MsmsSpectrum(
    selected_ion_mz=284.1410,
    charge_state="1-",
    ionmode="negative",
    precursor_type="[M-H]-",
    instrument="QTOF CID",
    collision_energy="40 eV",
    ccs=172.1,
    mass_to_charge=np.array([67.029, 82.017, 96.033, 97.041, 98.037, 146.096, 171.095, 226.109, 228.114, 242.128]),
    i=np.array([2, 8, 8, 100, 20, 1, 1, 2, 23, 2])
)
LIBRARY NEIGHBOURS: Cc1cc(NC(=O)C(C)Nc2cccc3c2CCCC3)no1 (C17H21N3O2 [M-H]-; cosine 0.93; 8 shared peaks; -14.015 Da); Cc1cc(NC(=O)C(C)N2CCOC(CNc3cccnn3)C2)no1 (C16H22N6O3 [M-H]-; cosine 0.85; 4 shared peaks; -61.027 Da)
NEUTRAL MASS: 285.1477
FORMULA: C16H19N3O2
FRAGMENTS: 228.114 C13H14N3O-, 97.041 C4H5N2O-, 82.017 C3H2N2O-
SMILES: Cc1cc(NC(=O)CNc2cccc3c2CCCC3)no1
